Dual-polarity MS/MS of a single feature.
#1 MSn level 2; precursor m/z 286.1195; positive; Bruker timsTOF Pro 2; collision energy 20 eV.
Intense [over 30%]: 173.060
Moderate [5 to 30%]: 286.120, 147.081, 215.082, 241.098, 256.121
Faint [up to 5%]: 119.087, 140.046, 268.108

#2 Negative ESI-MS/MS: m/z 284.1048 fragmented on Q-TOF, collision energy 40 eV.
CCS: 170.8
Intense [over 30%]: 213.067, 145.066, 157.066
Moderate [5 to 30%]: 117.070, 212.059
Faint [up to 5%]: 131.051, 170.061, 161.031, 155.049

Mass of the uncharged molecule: 285.1122 from 286.1195 as [M+H]+, 285.1121 from 284.1048 as [M-H]-.
FORMULA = C15H15N3O3
FRAGMENTS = from the [M+H]+ precursor, 173.060 C11H9O2+; 147.081 C10H11O+; 140.046 C5H6N3O2+; 119.087 C9H11+
SMILES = CCc1nonc1NC(=O)c1oc2ccc(C)cc2c1C
